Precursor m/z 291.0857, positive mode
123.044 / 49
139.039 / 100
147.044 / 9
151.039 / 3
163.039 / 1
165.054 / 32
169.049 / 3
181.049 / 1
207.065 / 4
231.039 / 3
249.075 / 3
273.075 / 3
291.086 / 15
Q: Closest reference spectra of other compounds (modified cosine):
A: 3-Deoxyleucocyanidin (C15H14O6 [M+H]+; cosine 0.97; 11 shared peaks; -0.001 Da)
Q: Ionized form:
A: [M+H]+
Q: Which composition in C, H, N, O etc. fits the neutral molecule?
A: C15H14O6
Q: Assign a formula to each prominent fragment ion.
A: 169.049 C8H9O4+; 165.054 C9H9O3+; 147.044 C9H7O2+; 139.039 C7H7O3+; 123.044 C7H7O2+
Q: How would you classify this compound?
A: Flavonoids / Flavans
Q: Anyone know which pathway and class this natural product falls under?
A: Shikimates and Phenylpropanoids / Flavonoids
Q: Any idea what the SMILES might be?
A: Oc1ccc(C2Oc3cc(O)cc(O)c3CC2O)cc1O
Q: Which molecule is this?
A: (+)-catechin
Q: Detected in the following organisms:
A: Camellia sinensis, Vitis vinifera, Malus pumila, Malus domestica, among others
Q: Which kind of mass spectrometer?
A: Orbitrap ID-X
Q: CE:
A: NCE 15
